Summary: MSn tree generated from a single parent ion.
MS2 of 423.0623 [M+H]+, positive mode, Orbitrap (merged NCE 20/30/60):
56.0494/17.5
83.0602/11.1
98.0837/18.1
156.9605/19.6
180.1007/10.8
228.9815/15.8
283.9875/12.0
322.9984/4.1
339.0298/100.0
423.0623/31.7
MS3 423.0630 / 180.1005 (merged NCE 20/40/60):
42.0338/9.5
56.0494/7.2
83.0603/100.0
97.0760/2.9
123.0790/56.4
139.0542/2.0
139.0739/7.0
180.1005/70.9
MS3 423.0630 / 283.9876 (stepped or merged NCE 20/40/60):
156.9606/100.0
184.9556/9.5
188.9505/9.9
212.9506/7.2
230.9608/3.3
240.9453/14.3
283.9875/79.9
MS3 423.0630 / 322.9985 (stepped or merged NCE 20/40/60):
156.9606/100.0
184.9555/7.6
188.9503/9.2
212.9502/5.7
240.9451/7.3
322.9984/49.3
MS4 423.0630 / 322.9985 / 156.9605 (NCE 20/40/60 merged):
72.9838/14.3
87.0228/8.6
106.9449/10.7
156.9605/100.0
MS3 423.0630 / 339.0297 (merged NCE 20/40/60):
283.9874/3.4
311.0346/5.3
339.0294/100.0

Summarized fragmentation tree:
C18H17Cl2N4O4+, minus C10H5Cl2O3 gives C8H12N4O+
C18H17Cl2N4O4+, minus C6H9N3O gives C12H8Cl2NO3+
C18H17Cl2N4O4+, minus C4H8N2O gives C14H9Cl2N2O3+
C18H17Cl2N4O4+, minus C3H4N2O gives C15H13Cl2N2O3+
{"formula": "C18H16Cl2N4O4", "smiles": "Cc1nonc1CN1CCN(C(=O)c2cc(=O)c3cc(Cl)cc(Cl)c3o2)CC1"}
